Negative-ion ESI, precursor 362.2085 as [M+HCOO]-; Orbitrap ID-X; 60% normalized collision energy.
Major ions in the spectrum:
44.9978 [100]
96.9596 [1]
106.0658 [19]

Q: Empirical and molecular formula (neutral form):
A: C18H27N3O2
Q: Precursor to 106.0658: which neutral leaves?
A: C12H20N2O4
Q: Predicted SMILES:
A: Cc1cccc(NC(=O)NC2CCN(CC3CCOC3)CC2)c1
